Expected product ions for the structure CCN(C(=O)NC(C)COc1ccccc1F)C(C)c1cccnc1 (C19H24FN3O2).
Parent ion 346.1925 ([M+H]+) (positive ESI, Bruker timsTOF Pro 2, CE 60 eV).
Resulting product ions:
strong (>30%): 80.050 [C5H6N+] 93.058 106.066 108.082
medium (5-30%): 77.039 [C6H5+] 78.034 [C5H4N+] 79.042 [C5H5N+] 79.054 [C6H7+] 91.055 121.077
weak (<5%): 72.081 [C4H10N+] 104.050 122.084 [C7H10N2+] 125.041 [C7H6FO+] 135.092
CCS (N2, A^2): 175.3
